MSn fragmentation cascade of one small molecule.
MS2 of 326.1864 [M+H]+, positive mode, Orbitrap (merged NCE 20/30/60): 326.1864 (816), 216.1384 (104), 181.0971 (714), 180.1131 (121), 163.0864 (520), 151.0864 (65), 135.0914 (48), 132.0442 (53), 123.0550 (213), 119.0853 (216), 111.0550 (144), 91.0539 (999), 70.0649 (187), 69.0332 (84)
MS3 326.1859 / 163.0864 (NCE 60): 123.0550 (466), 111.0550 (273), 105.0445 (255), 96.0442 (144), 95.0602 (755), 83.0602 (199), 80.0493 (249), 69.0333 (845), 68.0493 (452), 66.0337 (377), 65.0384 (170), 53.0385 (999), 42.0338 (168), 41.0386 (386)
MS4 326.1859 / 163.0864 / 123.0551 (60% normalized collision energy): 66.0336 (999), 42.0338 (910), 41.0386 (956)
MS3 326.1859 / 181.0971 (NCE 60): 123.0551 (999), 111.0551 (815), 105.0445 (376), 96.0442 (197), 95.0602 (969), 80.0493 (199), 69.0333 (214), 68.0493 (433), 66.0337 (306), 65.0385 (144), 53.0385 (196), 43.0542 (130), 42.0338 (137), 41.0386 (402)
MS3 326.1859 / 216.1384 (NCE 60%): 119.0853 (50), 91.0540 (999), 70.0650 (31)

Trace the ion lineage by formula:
C19H24N3O2+, minus C10H13NO gives C9H11N2O+, minus C3H4 gives C6H7N2O+
C19H24N3O2+, minus C5H6N2O gives C14H18NO+
Q: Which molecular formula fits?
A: C19H23N3O2
Q: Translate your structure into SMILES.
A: CCC(C(=O)N1CC(Cn2nc(C)ccc2=O)C1)c1ccccc1
